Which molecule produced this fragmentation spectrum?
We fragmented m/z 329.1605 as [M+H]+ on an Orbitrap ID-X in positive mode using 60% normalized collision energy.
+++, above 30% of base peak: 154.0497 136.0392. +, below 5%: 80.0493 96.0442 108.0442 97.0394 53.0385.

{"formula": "C17H20N4O3", "groups": "amide; pyridine; piperidine; pyrimidine", "smiles": "Cn1cccc(C(=O)N2CCC(COc3ncccn3)CC2)c1=O"}
